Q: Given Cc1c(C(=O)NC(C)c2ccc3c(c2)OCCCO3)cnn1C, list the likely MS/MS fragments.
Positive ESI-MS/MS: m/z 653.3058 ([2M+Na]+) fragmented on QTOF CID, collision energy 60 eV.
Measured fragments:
strong (>30%): 125.0157 135.0448 [C8H7O2+] 168.0584
medium (5-30%): 177.0909 [C11H13O2+]
weak (<5%): 170.0546
Collision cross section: 250.8
